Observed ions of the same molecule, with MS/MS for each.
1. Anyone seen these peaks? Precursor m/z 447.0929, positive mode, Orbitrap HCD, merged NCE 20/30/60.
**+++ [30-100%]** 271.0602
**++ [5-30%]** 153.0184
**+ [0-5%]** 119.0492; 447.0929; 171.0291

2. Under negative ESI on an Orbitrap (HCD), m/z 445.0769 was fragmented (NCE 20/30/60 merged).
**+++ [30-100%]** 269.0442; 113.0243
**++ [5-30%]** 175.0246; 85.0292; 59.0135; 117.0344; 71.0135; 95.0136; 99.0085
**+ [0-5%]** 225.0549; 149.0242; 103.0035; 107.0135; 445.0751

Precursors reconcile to 446.0856 from 447.0929 as [M+H]+, 446.0842 from 445.0769 as [M-H]-.
FORMULA: C21H18O11
FRAGMENTS: from the [M-H]- precursor, 269.0442 C15H9O5-; 175.0246 C6H7O6-; 113.0243 C5H5O3-; 85.0292 C4H5O2-; 59.0135 C2H3O2-
CLASS: Flavonoid glycosides
NP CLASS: Shikimates and Phenylpropanoids; Flavonoids
SMILES: O=C(O)C1OC(Oc2cc(O)c3c(=O)cc(-c4ccc(O)cc4)oc3c2)C(O)C(O)C1O
NAME: apigenin-7-O-glucuronide
